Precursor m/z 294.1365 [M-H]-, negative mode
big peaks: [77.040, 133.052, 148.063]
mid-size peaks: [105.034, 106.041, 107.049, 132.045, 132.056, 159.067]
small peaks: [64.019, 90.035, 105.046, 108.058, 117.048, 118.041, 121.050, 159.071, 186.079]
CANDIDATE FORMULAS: C16H17N5O (+1.6 ppm), C16H25NS2 (+3.2 ppm), C14H22N3O2P (-4.0 ppm), C12H25NO5S (-5.3 ppm), C15H21NO5 (+6.1 ppm); 20 CHNOPSFCl formulas within 10 ppm
FORMULA: C16H17N5O
FRAGMENTS: 77.040 C6H5-
SMILES: Cc1nnc2ccc(NC3CCOC3c3ccccc3)nn12
INSTRUMENT: Bruker timsTOF Pro 2
COLLISION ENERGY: 40 eV
CCS: 171.2
